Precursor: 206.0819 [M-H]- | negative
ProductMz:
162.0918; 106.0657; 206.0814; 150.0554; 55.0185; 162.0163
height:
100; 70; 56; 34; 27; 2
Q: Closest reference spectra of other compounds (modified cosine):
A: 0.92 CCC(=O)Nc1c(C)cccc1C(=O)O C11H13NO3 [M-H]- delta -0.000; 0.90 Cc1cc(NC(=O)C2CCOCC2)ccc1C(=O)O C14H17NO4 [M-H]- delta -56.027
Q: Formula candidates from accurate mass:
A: C9H15F2NS (-0.7 ppm), C11H13NO3 (-1.8 ppm), C6H14ClN5O (+2.4 ppm), C5H14N5O2P (+3.2 ppm)
Q: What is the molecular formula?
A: C11H13NO3
Q: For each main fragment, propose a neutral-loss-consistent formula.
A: 162.0918 C10H12NO-, 150.0554 C8H8NO2-, 106.0657 C7H8N-, 55.0185 C3H3O-
Q: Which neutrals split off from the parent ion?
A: CO2 (carbon dioxide) to 162.0918
Q: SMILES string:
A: CCC(=O)Nc1ccc(C)cc1C(=O)O
Q: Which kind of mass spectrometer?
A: Orbitrap ID-X
Q: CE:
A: NCE 20
